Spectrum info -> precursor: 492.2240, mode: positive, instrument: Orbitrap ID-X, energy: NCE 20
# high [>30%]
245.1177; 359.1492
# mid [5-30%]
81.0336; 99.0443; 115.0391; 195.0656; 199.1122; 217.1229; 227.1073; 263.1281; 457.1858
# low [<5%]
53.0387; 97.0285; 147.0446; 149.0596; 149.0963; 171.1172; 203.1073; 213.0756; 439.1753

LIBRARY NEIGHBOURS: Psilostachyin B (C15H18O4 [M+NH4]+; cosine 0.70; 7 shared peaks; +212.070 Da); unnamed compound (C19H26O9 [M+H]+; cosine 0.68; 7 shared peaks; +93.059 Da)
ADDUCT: [M+NH4]+
FORMULA: C25H30O9
CLASS: Prenol lipids / Terpene lactones
NP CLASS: Terpenoids / Sesquiterpenoids / Guaiane sesquiterpenoids
SMILES: C=C1CC(OC(=O)C(=CCO)COC(=O)C(C)=CCO)C2C(=C)C(=O)OC2C2C(C)C(=O)CC12
MAIN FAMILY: Asteraceae
